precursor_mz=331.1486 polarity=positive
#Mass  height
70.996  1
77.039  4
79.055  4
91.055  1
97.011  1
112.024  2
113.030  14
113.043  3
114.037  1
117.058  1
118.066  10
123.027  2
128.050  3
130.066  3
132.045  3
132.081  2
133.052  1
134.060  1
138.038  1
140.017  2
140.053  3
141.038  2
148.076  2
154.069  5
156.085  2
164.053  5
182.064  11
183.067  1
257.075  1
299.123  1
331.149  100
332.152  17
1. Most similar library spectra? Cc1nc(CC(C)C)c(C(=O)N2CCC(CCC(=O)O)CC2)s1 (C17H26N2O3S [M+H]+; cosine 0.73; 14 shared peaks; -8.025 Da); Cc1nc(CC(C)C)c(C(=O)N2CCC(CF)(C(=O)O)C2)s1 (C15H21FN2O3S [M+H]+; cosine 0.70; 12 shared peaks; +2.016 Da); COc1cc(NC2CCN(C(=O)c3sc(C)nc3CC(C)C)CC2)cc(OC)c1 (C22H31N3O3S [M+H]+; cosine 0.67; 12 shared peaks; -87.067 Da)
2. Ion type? [M+H]+
3. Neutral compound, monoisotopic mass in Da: 330.1402
4. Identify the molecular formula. C18H22N2O2S
5. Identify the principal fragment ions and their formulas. 182.064 C9H12NOS+; 118.066 C8H8N+; 113.030 C5H7NS+
6. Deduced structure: C(=O)(c1sc(C)nc1CC(C)C)N1CC(CO)c2ccccc21
7. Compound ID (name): {1-[2-methyl-4-(2-methylpropyl)-1,3-thiazole-5-carbonyl]-2,3-dihydro-1H-indol-3-yl}methanol
8. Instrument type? Bruker timsTOF Pro 2
9. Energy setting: stepped 20/40/60 eV
10. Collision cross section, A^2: 180.2
